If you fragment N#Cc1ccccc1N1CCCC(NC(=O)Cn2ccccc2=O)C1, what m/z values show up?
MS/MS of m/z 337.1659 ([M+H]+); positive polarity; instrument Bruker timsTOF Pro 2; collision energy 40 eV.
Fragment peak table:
- Strong, >30%: 80.0502, 108.0448, 136.0398
- Medium, 5-30%: 185.1078
- Weak, <5%: 78.0347
